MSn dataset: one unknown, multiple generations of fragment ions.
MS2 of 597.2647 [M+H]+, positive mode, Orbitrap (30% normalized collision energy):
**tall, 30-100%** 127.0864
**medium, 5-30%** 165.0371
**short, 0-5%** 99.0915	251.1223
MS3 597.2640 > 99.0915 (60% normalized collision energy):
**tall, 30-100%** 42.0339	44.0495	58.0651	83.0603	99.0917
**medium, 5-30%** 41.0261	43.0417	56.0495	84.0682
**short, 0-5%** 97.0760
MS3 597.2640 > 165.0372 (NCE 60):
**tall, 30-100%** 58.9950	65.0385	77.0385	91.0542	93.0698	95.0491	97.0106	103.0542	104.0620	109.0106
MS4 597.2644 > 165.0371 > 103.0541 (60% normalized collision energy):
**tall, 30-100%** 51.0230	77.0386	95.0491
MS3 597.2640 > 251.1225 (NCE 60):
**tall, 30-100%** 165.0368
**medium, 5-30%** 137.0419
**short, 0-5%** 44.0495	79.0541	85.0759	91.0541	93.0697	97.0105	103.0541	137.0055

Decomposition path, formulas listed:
C33H37N6O3S+ -(C28H26N4O3S)-> C5H11N2+
C33H37N6O3S+ -(C24H28N6O2)-> C9H9OS+ -(CH2OS)-> C8H7+
FORMULA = C33H36N6O3S
CLASS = Benzene and substituted derivatives / Anilides
SMILES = Cc1c(NC(=O)c2cc3c(s2)CCCC3)cccc1-c1cn(C)c(=O)c(Nc2ccc(C3C(=O)N(C)CCN3C)cc2)n1
